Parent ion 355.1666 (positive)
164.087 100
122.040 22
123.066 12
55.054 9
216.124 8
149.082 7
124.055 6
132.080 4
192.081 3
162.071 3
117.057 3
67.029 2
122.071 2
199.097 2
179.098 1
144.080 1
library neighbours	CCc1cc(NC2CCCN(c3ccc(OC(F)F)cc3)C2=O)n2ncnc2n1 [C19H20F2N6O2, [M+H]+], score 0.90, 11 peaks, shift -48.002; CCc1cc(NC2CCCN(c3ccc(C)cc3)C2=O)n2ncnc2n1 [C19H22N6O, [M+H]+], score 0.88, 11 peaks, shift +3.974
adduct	[M+H]+
formula	C18H19FN6O
fragments	164.087 C10H11FN+, 122.040 C7H5FN+, 55.054 C4H7+
smiles	CCc1cc(NC2CCCN(c3ccccc3F)C2=O)n2ncnc2n1
instrument	Orbitrap ID-X
collision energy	NCE 60
